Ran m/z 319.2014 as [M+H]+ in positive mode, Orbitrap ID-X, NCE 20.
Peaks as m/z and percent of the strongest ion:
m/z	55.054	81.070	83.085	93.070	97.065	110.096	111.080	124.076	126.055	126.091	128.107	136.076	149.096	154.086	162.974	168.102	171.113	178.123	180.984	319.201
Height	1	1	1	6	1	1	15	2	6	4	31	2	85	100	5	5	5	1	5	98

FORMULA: C18H26N2O3
SMILES: Cc1cc(CCNC(=O)N2CCC3(CCOC3)C2)cc(C)c1O
